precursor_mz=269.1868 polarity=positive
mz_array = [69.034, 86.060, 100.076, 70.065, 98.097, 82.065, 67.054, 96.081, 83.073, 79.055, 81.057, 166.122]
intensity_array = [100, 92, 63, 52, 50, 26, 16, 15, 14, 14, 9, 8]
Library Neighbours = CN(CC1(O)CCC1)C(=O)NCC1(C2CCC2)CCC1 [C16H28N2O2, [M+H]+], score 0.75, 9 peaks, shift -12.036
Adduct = [M+H]+
Neutral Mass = 268.1787
Formula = C14H24N2O3
Fragments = 100.076 C5H10NO+; 86.060 C4H8NO+; 69.034 C4H5O+
Smiles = CN(CC1(O)CCC1)C(=O)CCCNC(=O)C1CC1
Instrument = Bruker timsTOF Pro 2
Collision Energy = 60 eV
Ccs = 164.8
